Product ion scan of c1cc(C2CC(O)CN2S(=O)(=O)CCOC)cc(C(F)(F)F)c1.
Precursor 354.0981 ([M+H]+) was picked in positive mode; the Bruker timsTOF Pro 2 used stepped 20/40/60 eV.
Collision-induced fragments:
125.027 8
143.073 6
144.081 8
177.051 6
182.049 13
192.063 5
196.049 8
212.068 21
213.076 100
240.099 10
272.126 16
CCS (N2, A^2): 167.1
